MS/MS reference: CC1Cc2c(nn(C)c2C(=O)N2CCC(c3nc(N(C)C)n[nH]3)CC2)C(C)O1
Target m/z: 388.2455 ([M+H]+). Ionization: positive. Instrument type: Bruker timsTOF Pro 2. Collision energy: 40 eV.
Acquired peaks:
ms2 <- data.frame(mz = c(106.066, 121.077, 147.092, 149.072, 151.084, 165.107, 175.088, 177.103, 179.130, 193.098, 194.140, 196.157, 222.136, 370.234),
  intensity = c(3, 6, 9, 100, 3, 3, 18, 8, 8, 50, 2, 4, 17, 5))
Collision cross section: 195.0
